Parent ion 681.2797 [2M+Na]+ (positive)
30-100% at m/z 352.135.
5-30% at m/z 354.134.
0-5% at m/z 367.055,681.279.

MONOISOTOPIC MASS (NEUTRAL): 329.1449. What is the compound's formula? C19H23NO2S. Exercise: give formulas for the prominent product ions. 352.135 C19H23NNaO2S+. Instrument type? Bruker timsTOF Pro 2. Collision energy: 20 eV. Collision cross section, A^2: 252.4.
